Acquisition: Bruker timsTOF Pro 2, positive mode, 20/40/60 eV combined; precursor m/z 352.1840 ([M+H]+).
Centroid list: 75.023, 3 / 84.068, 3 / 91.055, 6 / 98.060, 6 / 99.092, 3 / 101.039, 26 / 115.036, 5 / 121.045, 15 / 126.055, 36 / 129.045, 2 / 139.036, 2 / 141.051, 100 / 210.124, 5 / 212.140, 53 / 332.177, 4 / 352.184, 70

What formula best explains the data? C18H23F2N3O2. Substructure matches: imide; tertiary amine; benzene ring; piperazine; aryl fluoride. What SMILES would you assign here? CC(c1ccc(F)c(F)c1)N1CCN(CCN2C(=O)CCC2=O)CC1.
